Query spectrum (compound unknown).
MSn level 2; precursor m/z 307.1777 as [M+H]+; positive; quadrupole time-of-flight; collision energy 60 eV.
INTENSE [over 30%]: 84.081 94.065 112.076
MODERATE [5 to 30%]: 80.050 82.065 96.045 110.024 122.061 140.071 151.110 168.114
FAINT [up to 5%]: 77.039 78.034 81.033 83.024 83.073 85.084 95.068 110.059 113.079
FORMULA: C15H22N4O3
SMILES: N1(C)CCC(C(=O)N2CCC(c3nc(C)no3)CC2)CC1=O
